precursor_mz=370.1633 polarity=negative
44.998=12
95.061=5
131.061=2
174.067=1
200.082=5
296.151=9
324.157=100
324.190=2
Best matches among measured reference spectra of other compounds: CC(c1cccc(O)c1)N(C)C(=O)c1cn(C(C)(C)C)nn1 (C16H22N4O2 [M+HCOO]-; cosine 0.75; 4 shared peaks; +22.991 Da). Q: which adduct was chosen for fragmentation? [M+HCOO]-. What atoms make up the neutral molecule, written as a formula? C16H19N7O. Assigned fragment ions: 324.157 C16H18N7O-, 95.061 C5H7N2-. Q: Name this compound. EiM08-40251. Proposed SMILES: c1(-n2cnnn2)cc(C(=O)NCCn2nc(C)cc2C)ccc1C. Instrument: Orbitrap ID-X. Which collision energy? NCE 20%.
